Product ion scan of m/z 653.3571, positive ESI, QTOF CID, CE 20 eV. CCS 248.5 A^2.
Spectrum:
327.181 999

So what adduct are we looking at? [2M+H]+. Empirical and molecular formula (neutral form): C18H22N4O2. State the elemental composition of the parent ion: C36H45N8O4+. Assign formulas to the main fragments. 327.181 C18H23N4O2+.
